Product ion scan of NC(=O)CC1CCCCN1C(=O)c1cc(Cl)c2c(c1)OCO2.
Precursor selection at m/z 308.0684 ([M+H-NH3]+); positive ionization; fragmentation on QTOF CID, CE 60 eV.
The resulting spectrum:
BIG PEAKS (30-100%) | 98.9998,154.9900,182.9846
MID-SIZE PEAKS (5-30%) | 72.9837,122.9997,178.9906
SMALL PEAKS (0-5%) | 96.9835,124.9789
CCS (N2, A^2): 166.8
